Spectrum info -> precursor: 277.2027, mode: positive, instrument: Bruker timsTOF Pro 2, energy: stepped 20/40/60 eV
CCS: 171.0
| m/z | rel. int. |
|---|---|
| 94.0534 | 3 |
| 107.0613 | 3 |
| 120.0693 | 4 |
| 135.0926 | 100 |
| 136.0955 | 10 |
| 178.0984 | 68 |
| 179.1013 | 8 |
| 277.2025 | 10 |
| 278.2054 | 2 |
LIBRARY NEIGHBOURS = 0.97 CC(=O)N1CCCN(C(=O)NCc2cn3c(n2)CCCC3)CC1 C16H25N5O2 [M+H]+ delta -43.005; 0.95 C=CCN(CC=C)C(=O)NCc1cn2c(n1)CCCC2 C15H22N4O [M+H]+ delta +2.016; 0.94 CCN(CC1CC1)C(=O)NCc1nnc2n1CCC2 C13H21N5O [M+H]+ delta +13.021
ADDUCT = [M+H]+
CANDIDATE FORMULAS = C15H24N4O (+1.5 ppm), C12H25FN4O2 (-2.6 ppm), C15H32S2 (+3.2 ppm); 7 CHNOPSFCl formulas within 10 ppm
FORMULA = C15H24N4O
GROUPS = urea; piperidine; imidazole
SMILES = CC1CCCN(C(=O)NCc2cn3c(n2)CCCC3)C1
